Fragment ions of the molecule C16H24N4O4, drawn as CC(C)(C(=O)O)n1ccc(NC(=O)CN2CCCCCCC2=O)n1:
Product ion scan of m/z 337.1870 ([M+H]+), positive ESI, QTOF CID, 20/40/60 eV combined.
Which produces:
	(168.1030, 100)
	(140.1077, 60)
	(112.1128, 31)
	(96.0815, 5)
